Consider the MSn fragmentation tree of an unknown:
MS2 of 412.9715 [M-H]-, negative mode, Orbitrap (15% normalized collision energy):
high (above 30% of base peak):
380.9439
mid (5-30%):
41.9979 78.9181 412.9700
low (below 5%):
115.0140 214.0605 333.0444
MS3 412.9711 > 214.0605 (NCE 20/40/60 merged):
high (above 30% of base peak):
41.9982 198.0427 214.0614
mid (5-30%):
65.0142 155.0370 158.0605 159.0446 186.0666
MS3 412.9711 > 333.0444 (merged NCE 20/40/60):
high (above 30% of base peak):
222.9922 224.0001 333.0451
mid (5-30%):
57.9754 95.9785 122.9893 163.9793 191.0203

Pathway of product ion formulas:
C14H11BrFN4O3S- -(BrH)-> C14H10FN4O3S-
So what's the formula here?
C14H12BrFN4O3S
Identify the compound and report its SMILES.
COC(=O)NNC(=O)c1nc(SCc2ccc(F)cc2)ncc1Br
